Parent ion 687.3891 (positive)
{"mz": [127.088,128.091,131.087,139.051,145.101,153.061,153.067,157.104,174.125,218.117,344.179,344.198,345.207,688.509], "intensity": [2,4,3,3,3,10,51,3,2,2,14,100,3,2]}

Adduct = [2M+H]+
Neutral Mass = 343.1896
Formula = C19H25N3O3
Fragments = 344.198 C19H26N3O3+, 157.104 C12H13+, 153.067 C7H9N2O2+, 131.087 C10H11+
Smiles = COc1c(C(=O)N2CCC(c3ccccc3)C(CO)C2)c(C)nn1C
Instrument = Bruker timsTOF Pro 2
Collision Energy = stepped 20/40/60 eV
Ccs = 270.4
